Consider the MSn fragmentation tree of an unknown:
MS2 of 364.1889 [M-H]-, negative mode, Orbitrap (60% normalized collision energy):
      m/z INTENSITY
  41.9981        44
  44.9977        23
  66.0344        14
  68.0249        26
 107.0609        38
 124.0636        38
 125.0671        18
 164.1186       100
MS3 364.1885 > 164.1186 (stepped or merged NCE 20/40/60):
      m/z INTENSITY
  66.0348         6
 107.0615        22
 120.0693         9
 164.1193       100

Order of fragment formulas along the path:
C19H22N7O- -(C10H8N4O)-> C9H14N3-
1. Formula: C19H23N7O
2. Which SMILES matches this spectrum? Cc1[nH]ncc1C1CCN(C(=O)Nc2cccc(-c3ncn(C)n3)c2)CC1
